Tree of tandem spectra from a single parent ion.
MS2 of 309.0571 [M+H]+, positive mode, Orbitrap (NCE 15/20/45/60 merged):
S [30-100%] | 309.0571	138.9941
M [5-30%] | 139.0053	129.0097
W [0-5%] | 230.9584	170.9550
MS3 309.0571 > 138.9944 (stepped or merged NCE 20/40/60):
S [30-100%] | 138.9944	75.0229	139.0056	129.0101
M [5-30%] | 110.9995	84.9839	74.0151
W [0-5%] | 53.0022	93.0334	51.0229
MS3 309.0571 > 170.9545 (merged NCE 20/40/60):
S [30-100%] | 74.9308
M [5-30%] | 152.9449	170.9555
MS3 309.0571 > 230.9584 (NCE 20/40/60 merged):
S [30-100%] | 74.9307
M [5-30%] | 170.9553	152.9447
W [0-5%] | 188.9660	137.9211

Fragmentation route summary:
C13H14ClN4OS+ -(C6H10N4S)-> C7H4ClO+
Candidate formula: C13H13ClN4OS. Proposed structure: C1CCN(C(=O)c2ccc(Cl)cc2)c2nnc(SC)n21.
